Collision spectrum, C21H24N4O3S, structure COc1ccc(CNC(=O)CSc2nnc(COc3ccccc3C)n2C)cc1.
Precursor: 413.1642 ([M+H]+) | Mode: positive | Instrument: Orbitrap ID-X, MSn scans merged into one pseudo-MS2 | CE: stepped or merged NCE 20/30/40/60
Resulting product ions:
> 30 %	121.065 [C8H9O+], 91.054 [C7H7+], 78.046 [C6H6+]
5–30 %	305.107 [C14H17N4O2S+], 276.080 [C13H14N3O2S+], 169.030 [C6H7N3OS+], 140.028 [C5H6N3S+], 130.043 [C4H8N3S+], 95.049 [C6H7O+], 77.038 [C6H5+], 65.038 [C5H5+], 55.042 [C3H5N+], 51.023
≤ 5 %	413.164 [C21H25N4O3S+], 106.041 [C7H6O+], 99.001 [C3H3N2S+], 69.045, 56.049 [C3H6N+], 55.029, 52.031
